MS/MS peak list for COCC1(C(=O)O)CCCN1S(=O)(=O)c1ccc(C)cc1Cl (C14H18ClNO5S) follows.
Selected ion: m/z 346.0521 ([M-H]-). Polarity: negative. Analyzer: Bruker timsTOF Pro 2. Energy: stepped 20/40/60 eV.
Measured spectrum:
187.971: 6
188.979: 100
203.990: 8
270.038: 14
346.056: 7
Ion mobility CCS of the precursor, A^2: 188.8
